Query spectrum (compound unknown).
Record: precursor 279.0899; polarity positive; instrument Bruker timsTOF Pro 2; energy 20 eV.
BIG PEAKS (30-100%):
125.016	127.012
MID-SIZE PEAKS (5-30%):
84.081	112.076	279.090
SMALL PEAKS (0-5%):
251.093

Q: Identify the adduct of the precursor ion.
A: [M+H-NH3]+
Q: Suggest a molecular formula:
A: C14H18ClN3O2
Q: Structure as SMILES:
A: NC(=O)N1CCCC(C(=O)NCc2ccccc2Cl)C1
Q: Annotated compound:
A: N3-[(2-chlorophenyl)methyl]piperidine-1,3-dicarboxamide
